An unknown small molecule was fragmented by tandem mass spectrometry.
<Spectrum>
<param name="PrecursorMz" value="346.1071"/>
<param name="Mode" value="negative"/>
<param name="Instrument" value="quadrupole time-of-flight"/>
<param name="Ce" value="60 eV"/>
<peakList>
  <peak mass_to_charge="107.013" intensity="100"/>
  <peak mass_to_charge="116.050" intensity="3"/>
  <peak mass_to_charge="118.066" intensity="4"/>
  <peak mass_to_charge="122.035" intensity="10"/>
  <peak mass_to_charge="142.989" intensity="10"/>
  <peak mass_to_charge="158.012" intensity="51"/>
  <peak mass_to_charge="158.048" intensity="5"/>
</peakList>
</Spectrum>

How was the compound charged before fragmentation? [M-H]-
Monoisotopic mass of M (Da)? 347.1149
Peak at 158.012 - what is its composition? C5H5ClN3O-
Give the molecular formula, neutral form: C16H18ClN5O2
RDBE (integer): 10
What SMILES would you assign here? COc1ncc(Cl)c(NCC2CC(=O)N(C)C2c2ccncc2)n1
